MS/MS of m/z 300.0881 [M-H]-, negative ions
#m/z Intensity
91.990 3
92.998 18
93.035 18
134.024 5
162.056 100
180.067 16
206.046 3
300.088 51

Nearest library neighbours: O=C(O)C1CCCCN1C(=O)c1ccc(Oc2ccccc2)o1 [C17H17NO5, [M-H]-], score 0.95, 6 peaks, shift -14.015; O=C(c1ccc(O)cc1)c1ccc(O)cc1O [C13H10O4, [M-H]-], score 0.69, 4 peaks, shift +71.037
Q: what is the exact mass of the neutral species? 301.0950
Molecular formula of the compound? C16H15NO5
What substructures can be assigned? carboxylic acid; amide; benzene ring; pyrrolidine; furan
Give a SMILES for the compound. O=C(O)C1CCCN1C(=O)c1ccc(Oc2ccccc2)o1
Name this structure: 1-(5-phenoxyfuran-2-carbonyl)pyrrolidine-2-carboxylic acid
Instrument: Bruker timsTOF Pro 2
Which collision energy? 20/40/60 eV combined
Collision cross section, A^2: 168.5
